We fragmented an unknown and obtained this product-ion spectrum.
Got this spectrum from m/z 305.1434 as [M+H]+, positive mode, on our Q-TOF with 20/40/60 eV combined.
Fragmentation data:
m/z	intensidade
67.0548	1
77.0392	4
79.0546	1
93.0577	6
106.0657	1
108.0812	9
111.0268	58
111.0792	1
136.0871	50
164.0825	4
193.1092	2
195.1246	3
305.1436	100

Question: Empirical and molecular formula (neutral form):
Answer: C15H20N4OS
Question: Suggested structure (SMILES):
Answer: Cc1ccsc1CN(C)C(=O)C1CCc2nnn(C)c2C1
